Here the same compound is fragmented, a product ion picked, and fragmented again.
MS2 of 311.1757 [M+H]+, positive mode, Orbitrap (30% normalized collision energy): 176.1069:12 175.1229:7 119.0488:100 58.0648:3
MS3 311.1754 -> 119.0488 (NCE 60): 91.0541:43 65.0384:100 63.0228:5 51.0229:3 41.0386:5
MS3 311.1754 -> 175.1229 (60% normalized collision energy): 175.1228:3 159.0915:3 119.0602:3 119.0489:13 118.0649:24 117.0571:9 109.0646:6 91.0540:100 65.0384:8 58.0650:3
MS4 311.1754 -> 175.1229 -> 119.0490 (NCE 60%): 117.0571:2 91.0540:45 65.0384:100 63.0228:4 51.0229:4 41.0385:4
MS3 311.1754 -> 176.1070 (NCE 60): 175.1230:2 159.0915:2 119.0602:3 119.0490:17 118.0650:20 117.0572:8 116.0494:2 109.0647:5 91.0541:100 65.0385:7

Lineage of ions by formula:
C19H23N2O2+ -(C11H16N2O)-> C8H7O+
C19H23N2O2+ -(C8H8O2)-> C11H15N2+
C19H23N2O2+ -(C8H9NO)-> C11H14NO+
Question: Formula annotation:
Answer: C19H22N2O2
Question: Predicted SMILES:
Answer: Cc1ccccc1C(=O)NCC(C)NC(=O)c1ccccc1C
